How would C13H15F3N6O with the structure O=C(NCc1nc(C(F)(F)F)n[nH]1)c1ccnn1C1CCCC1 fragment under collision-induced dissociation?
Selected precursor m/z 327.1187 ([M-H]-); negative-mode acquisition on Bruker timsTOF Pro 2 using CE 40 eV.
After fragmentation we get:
strong (>30%): 191.018 [C5H2F3N4O-] 136.013 [C3HF3N3-] 166.023 327.119 [C13H14F3N6O-] 165.039 [C4H4F3N4-]
medium (5-30%): 259.056 [C8H6F3N6O-] 163.024 [C4H2F3N4-] 110.035 [C4H4N3O-]
weak (<5%): 216.051
Ion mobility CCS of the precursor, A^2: 188.0
